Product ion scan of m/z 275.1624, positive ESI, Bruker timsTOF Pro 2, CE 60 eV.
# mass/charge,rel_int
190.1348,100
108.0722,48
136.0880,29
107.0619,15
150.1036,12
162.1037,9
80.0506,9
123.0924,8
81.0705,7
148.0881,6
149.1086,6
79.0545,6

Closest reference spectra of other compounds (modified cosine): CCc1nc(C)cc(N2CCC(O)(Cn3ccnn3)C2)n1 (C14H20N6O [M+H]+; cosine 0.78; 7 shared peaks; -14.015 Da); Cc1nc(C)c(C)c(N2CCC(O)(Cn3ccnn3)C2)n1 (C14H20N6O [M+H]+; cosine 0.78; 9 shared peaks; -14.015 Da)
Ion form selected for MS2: [M+H]+
Formulas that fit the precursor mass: C12H22F4O2 (-1.7 ppm), C15H21F3O (+2.5 ppm), C13H18N6O (+3.3 ppm), C12H23ClN4O (-3.3 ppm), C18H20F2 (+6.6 ppm); 14 CHNOPSFCl formulas within 10 ppm
Proposed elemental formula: C13H18N6O
Assigned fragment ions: 190.1348 C11H16N3+; 162.1037 C9H12N3+; 150.1036 C8H12N3+; 149.1086 C9H13N2+; 148.0881 C8H10N3+; 136.0880 C7H10N3+; 107.0619 C6H7N2+; 80.0506 C5H6N+
Structural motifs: alcohol, pyrrolidine, pyrimidine
Structure, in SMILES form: c1(C)nc(C)cc(N2CCC(O)(Cn3ccnn3)C2)n1
